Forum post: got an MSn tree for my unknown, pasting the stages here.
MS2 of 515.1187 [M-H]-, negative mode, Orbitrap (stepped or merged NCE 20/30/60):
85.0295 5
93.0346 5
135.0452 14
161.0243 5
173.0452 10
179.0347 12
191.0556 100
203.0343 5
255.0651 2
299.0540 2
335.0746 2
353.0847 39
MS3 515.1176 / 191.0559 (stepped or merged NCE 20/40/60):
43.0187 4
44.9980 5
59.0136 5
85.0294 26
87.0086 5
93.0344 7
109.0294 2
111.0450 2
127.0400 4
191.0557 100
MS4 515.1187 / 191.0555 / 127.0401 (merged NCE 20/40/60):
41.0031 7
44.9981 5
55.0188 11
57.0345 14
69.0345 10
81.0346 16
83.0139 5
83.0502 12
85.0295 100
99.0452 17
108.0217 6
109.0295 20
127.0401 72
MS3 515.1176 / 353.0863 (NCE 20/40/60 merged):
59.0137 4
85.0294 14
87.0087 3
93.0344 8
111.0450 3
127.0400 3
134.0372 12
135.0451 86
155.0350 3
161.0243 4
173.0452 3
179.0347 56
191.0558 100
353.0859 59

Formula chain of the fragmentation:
C25H23O12-, minus C18H12O6 gives C7H11O6-, minus CH4O3 gives C6H7O3-
C25H23O12-, minus C9H6O3 gives C16H17O9-
1. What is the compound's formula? C25H24O12
2. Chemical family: Alcohols and polyols
3. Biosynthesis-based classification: Shikimates and Phenylpropanoids > Phenylpropanoids (C6-C3)
4. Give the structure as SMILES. O=C(C=Cc1ccc(O)c(O)c1)OC1CC(OC(=O)C=Cc2ccc(O)c(O)c2)(C(=O)O)CC(O)C1O
5. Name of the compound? Cynarin
6. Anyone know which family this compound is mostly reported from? Asteraceae
